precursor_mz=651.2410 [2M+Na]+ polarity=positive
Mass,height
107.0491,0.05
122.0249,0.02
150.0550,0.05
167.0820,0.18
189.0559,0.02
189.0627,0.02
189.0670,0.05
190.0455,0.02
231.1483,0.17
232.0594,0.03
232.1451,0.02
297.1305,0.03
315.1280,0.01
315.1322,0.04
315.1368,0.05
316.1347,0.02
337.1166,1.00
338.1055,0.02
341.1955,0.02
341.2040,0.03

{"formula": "C17H18N2O4", "precursor_ion": "C34H36N4NaO8+", "groups": "carboxylic acid; amide; benzene ring; pyridine", "smiles": "CCOc1ncccc1C(=O)NC(CC(=O)O)c1ccccc1", "instrument": "Bruker timsTOF Pro 2", "collision_energy": "40 eV", "ccs": "252.4"}
